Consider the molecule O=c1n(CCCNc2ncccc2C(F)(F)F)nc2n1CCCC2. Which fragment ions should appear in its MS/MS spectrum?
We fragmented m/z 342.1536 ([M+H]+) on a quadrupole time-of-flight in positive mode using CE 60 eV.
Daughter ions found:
Tall	82.0653 / 152.0826 [C7H10N3O+]
Medium	67.0414 / 110.0411 / 114.0922 / 128.0314 / 140.0825 [C6H10N3O+] / 151.0983 [C7H11N4+] / 155.0417 [C7H5F2N2+] / 175.0483 [C7H6F3N2+] / 179.1302 / 180.1145 [C9H14N3O+] / 183.0731 [C9H9F2N2+]
Short	80.0494 [C5H6N+] / 137.0833 / 203.0793 [C9H10F3N2+]
